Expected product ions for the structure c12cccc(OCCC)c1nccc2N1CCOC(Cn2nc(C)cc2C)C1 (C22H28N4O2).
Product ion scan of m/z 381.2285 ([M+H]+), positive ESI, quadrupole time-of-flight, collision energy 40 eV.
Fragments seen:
(135.092 1.000) (C8H11N2+)
(187.087 0.135) (C11H11N2O+)
(205.098 0.188)
(229.134 0.068) (C14H17N2O+)
(247.145 0.363) (C14H19N2O2+)
(381.229 0.053) (C22H29N4O2+)
Ion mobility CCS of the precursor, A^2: 195.8
